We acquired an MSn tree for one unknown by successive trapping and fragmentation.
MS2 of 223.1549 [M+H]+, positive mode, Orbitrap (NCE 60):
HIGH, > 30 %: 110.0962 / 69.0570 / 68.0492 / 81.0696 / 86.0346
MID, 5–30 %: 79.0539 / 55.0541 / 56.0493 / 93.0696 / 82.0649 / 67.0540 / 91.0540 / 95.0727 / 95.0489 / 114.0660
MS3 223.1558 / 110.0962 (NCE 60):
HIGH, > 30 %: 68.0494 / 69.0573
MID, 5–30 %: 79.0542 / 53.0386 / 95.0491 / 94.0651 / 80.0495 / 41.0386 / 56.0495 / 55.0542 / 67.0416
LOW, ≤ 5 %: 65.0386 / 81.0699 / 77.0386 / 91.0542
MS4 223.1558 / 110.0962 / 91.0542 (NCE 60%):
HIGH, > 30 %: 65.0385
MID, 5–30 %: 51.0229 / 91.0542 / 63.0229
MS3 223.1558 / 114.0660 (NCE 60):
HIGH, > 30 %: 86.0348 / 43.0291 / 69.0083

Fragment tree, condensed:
C11H19N4O+, minus C4H7N3O gives C7H12N+, minus H5N gives C7H7+
C11H19N4O+, minus C7H11N gives C4H8N3O+
1. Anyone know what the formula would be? C11H18N4O
2. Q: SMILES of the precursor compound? CCn1c(C2NCCC2C2CC2)n[nH]c1=O
